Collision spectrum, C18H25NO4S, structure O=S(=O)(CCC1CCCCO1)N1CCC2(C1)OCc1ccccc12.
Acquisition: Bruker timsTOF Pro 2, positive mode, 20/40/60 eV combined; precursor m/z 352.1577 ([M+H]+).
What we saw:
MZ 177.059 INT 100
MZ 95.086 INT 97
MZ 352.158 INT 22
MZ 176.108 INT 22
MZ 158.097 INT 7
MZ 93.070 INT 6
MZ 129.070 INT 3
MZ 113.097 INT 3
Collision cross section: 178.1
